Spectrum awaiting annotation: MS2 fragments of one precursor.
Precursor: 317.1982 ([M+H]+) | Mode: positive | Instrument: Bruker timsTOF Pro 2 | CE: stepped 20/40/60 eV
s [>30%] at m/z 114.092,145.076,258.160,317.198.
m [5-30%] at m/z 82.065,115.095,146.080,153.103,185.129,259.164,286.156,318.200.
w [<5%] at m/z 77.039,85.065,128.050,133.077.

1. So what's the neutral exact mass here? 316.1899
2. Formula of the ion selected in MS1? C17H25N4O2+
3. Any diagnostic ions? 77.039 = phenyl
4. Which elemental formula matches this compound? C17H24N4O2
5. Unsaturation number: 8
6. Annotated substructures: amide; methoxy; tertiary amine; benzene ring; pyrrolidine; imidazole
7. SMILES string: CNC(=O)C1(COC)CCCN1Cc1nc2ccccc2n1C
